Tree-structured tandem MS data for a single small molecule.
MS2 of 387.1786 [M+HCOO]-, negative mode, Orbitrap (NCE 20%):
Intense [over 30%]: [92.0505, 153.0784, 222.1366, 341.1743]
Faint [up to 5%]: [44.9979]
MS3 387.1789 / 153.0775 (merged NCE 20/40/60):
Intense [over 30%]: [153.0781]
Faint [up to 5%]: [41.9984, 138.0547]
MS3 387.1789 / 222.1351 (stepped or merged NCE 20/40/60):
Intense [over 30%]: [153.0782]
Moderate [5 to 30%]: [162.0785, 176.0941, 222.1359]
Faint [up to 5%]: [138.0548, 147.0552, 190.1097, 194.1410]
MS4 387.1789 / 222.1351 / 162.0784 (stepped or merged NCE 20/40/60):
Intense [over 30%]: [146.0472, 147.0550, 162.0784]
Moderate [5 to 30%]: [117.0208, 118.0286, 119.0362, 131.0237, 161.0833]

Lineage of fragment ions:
C18H23N6O4-, minus C8H7NO3 gives C10H16N5O-, minus C3H8O gives C7H8N5-
Suggest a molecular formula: C17H22N6O2
2D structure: CN(C)c1nc(N2CCOCC2)ncc1NC(=O)Nc1ccccc1
